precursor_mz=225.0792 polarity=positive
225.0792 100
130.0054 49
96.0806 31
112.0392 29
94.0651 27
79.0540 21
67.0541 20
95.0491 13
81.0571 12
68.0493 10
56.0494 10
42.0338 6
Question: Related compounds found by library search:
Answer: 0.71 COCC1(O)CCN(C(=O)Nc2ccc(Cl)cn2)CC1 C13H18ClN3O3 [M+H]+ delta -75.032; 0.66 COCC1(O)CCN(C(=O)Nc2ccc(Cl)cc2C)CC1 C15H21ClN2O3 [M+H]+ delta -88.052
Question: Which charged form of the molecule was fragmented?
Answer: [M+H]+
Question: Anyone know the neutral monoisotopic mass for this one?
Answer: 224.0716
Question: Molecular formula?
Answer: C11H13ClN2O
Question: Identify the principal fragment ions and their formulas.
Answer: 130.0054 C5H5ClNO+, 96.0806 C6H10N+, 94.0651 C6H8N+
Question: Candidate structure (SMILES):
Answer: Clc1ccc(OCC2CC3CC3N2)cn1
Question: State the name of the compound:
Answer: Ropanicant
Question: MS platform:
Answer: Orbitrap ID-X, MSn scans merged into one pseudo-MS2
Question: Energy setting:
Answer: merged NCE 20/30/40/45/60
